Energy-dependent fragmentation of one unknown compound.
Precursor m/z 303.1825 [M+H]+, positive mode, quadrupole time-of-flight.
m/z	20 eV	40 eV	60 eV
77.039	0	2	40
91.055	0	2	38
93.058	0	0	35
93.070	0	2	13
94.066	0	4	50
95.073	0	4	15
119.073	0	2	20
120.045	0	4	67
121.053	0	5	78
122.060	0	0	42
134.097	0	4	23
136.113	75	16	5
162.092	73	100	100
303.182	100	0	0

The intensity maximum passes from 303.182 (C16H23N4O2+) at low energy to 162.092 (C10H12NO+) at high energy.
Key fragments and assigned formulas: 162.092 C10H12NO+, 136.113 C9H14N+, 134.097 C9H12N+, 122.060 C7H8NO+, 120.045 C7H6NO+, 119.073 C8H9N+, 95.073 C6H9N+, 94.066 C6H8N+
Molecular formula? C16H22N4O2
Predicted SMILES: COCCn1cc(NC(=O)c2cc(C)n(C3CC3)c2C)cn1
Compound: 1-cyclopropyl-N-[1-(2-methoxyethyl)-1H-pyrazol-4-yl]-2,5-dimethyl-1H-pyrrole-3-carboxamide
